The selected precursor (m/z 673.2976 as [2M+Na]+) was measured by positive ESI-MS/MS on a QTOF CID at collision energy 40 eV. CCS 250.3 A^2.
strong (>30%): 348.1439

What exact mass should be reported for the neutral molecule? 325.1539. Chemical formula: C17H19N5O2. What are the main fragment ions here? 348.1439 C17H19N5NaO2+.
